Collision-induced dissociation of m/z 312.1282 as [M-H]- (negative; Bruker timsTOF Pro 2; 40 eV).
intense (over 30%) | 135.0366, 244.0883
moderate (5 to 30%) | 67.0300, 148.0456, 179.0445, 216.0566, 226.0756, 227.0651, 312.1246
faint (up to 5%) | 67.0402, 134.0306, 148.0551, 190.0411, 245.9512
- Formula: C16H16FN5O
- SMILES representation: O=C(c1cc(F)cc2[nH]cnc12)N1CCCC(n2ccnc2)C1
- Name: 6-fluoro-4-[3-(1H-imidazol-1-yl)piperidine-1-carbonyl]-1H-1,3-benzodiazole
